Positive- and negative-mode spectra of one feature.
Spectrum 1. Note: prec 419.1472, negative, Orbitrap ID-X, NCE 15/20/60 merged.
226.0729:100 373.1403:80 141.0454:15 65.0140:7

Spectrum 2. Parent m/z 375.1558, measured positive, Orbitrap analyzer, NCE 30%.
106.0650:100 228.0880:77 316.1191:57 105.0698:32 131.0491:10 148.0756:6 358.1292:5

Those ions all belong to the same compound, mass 374.1490 from 419.1472 as [M+HCOO]-; 374.1485 from 375.1558 as [M+H]+.
formula: C20H18N6O2
fragments: from the [M+H]+ precursor, 316.1191 C18H14N5O+; 228.0880 C11H10N5O+; 131.0491 C9H7O+; 106.0650 C7H8N+; 105.0698 C8H9+
smiles: NC(=O)CC(Nc1nc2c(cnn2-c2ccccc2)c(=O)[nH]1)c1ccccc1
